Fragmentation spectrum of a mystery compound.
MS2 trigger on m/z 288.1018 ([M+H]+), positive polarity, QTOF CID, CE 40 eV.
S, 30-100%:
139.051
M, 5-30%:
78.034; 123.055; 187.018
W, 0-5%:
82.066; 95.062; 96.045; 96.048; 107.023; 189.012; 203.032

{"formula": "C11H17N3O4S", "groups": "amide; alcohol; sulfonamide; pyrrolidine", "smiles": "Cn1cc(S(=O)(=O)N2CCC(C)(O)C2)cc1C(N)=O"}
